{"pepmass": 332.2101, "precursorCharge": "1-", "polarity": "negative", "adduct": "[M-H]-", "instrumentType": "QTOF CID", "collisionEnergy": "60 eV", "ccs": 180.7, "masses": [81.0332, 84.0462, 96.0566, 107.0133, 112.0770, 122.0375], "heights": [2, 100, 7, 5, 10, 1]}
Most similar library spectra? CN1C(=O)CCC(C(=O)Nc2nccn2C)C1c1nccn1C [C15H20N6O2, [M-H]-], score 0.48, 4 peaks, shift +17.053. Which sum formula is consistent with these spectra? C17H27N5O2. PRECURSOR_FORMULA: C17H26N5O2-. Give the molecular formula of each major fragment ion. 112.0770 C6H10NO-; 96.0566 C4H6N3-; 84.0462 C4H6NO-. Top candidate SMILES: C1CCC(N(C(C)=O)C2CCC2)CCN1C(=O)Nc1ccnn1C.
